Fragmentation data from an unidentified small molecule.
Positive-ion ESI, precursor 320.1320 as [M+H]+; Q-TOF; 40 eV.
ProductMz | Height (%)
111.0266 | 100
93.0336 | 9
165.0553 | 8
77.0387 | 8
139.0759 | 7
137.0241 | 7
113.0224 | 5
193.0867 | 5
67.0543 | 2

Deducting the [M+H]+ adduct from the precursor gives 320.1320 - 1.0073 = 319.1247 Da.
41 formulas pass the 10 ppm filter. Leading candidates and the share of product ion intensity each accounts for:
C10H21N7OS2 -0.6 ppm, 100%
C17H21NO3S +1.6 ppm, 100%
C12H16F3N5O2 -2.8 ppm, 100%
C14H19F2NO5 +5.0 ppm, 100%
C17H21NO3S or C10H21N7OS2? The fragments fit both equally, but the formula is C17H21NO3S (+1.6 ppm, RDBE 8).
My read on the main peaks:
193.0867 C11H13O3+, loss of C6H9NS
165.0553 C9H9O3+, loss of C8H13NS
139.0759 C8H11O2+, loss of C9H11NOS
111.0266 C6H7S+, loss of C11H15NO3
77.0387 C6H5+, loss of C11H17NO3S; phenyl
Pretty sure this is 3,4-diethoxy-N-[1-(thiophen-2-yl)ethyl]benzamide, C17H21NO3S, SMILES CCOc1ccc(C(=O)NC(C)c2cccs2)cc1OCC.
